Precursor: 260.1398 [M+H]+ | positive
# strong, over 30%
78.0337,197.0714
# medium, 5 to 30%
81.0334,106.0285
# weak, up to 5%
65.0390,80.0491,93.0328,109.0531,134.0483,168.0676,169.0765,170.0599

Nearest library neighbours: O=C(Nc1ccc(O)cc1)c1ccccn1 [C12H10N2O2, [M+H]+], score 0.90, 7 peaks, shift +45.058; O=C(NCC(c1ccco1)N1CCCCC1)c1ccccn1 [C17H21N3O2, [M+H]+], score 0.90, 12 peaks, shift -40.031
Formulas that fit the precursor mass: C14H17N3O2 (+1.7 ppm), C9H20F3N3S (-1.9 ppm), C11H18FN3O3 (-2.7 ppm), C12H22NO3P (-4.7 ppm), C7H14FN9O (+7.7 ppm); 12 CHNOPSFCl formulas within 10 ppm
What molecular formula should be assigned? C14H17N3O2
Major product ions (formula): 197.0714 C12H9N2O+; 169.0765 C11H9N2+; 109.0531 C6H7NO+; 106.0285 C6H4NO+; 93.0328 C6H5O+; 81.0334 C5H5O+; 78.0337 C5H4N+
Which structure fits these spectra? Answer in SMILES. c1coc(C(CNC(=O)c2ccccn2)N(C)C)c1
Give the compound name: N-[2-(dimethylamino)-2-(furan-2-yl)ethyl]pyridine-2-carboxamide
Instrument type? Bruker timsTOF Pro 2
Collision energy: 40 eV
CCS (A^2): 156.3
